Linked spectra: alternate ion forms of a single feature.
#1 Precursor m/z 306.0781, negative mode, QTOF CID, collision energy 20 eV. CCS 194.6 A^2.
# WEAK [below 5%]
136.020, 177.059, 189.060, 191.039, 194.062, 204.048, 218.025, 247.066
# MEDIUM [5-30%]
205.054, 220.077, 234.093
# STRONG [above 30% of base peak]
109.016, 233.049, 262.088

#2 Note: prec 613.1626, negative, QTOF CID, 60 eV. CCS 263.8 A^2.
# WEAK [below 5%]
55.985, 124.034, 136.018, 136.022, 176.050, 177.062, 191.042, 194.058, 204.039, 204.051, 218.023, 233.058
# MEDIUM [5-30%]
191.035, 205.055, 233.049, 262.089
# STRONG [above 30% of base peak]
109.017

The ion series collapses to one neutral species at 307.0854 from 306.0781 as [M-H]-; 307.0849 from 613.1626 as [2M-H]-.
FORMULA: C15H14FNO5
FRAGMENTS: from the [2M-H]- precursor, 262.089 C14H13FNO3-, 109.017 C5H3NO2-
SMILES: CCOc1ccc(CNC(=O)c2ccc(C(=O)O)o2)cc1F
